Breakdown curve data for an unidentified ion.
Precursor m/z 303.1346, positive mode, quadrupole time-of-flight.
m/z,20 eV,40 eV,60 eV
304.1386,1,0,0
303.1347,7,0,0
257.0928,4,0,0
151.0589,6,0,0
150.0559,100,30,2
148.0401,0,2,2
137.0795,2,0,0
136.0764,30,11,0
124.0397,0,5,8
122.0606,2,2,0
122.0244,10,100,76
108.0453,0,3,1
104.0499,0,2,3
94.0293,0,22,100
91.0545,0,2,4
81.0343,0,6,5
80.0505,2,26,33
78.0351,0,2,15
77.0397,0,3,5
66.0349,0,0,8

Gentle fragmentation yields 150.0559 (C8H8NO2+) as the main ion, while stronger fragmentation makes 94.0293 (C5H4NO+) the main ion.
Q: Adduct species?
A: [M+H]+
Q: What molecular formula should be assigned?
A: C16H18N2O4
Q: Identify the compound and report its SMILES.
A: c1ccnc(OCC)c1C(=O)OCc1cccc(OCC)n1
